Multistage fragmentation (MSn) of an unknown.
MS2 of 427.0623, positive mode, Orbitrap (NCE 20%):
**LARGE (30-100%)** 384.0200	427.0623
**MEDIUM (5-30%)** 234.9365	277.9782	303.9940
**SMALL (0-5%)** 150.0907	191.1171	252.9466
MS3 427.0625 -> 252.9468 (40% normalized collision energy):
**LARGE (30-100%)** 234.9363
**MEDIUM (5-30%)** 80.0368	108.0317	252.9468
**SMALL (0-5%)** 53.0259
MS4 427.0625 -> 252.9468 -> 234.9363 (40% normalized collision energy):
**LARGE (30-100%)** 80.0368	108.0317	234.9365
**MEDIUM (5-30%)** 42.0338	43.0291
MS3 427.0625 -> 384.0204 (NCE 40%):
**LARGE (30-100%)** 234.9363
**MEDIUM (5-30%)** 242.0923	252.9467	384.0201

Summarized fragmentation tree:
C16H20IN4O2+ -(C2H5N)-> C14H15IN3O2+
ADDUCT	[M+H]+
FORMULA	C16H19IN4O2
NAME	(4-iodo-1-methyl-1H-pyrazol-5-yl)[4-(2-methoxyphenyl)piperazin-1-yl]methanone
SMILES	COc1ccccc1N1CCN(C(=O)c2c(I)cnn2C)CC1
